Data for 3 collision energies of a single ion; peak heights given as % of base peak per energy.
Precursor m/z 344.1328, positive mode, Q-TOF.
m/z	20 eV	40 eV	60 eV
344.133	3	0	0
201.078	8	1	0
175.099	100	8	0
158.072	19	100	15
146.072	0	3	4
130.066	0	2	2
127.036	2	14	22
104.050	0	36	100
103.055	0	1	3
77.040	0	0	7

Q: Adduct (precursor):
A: [M+H]+
Q: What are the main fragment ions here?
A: 127.036 C7H5F2+
Q: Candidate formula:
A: C17H15F2N5O
Q: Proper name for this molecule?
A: 1-[(2,5-difluorophenyl)methyl]-3-[(3-phenyl-1H-1,2,4-triazol-5-yl)methyl]urea
Q: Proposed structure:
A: O=C(NCc1nc(-c2ccccc2)n[nH]1)NCc1cc(F)ccc1F
